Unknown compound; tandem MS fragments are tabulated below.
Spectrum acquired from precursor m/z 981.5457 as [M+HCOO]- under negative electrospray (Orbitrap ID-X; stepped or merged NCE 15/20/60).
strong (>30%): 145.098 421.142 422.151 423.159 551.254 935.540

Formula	C52H72N8O8
Groups	amide, tertiary amine, benzene ring
Smiles	CN(C)CCNC(=O)COc1c2cccc1Cc1cccc(c1OCC(=O)NCCN(C)C)Cc1cccc(c1OCC(=O)NCCN(C)C)Cc1cccc(c1OCC(=O)NCCN(C)C)C2
